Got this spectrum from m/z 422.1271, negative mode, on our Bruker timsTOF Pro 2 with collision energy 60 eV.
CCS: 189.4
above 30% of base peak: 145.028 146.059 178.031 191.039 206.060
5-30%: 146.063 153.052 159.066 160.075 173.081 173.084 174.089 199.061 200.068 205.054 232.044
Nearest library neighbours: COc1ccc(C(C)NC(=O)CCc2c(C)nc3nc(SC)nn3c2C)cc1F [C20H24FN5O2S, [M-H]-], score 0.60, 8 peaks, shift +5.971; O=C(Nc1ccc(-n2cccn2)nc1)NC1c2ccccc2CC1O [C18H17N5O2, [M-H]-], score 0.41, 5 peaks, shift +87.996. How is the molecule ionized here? [M-H]-. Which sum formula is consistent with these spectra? C19H20F3N5OS. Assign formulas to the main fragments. 205.054 C9H9N4S-, 199.061 C10H7N4O-, 191.039 C8H7N4S-, 145.028 C7H4F3-. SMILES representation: CSc1nc2nc(C)c(CCC(=O)NCc3cccc(C(F)(F)F)c3)c(C)n2n1.
